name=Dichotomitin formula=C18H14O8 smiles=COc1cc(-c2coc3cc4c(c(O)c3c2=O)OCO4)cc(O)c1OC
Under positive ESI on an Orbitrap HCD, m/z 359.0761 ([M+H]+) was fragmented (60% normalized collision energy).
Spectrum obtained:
strong (>30%): 181.0132 241.0498 256.0368 269.0449 [C15H9O5+] 270.0527 [C15H10O5+] 315.0504 [C16H11O7+] 343.0454 [C17H11O8+]
medium (5-30%): 119.0489 [C8H7O+] 164.0467 [C9H8O3+] 180.0054 198.0157 245.0446 273.0401 284.0324 [C15H8O6+] 298.0477 [C16H10O6+] 299.0556 [C16H11O6+]
